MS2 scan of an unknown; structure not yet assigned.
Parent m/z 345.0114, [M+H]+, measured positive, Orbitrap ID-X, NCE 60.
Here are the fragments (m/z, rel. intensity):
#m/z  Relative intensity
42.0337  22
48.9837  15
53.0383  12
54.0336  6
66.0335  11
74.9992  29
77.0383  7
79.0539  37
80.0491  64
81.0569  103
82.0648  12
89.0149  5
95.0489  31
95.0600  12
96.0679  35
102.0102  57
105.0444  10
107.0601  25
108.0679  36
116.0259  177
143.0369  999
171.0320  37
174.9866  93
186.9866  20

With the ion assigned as [M+H]+, the free molecule has mass 345.0114 - 1.0073 = 344.0041.
Allowing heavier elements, C12H14BrClN4O fits at +0.5 ppm (RDBE 7).
Assigned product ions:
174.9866 C5H8BrN2+, loss of C7H7ClN2O
171.0320 C7H8ClN2O+, loss of C5H7BrN2
143.0369 C6H8ClN2+, loss of C6H7BrN2O
108.0679 C6H8N2+, loss of C6H7BrClN2O
80.0491 C5H6N+, loss of C7H9BrClN3O
So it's Cc1nn(CC(=O)n2nc(C)c(Br)c2C)c(C)c1Cl, which fits C12H14BrClN4O.
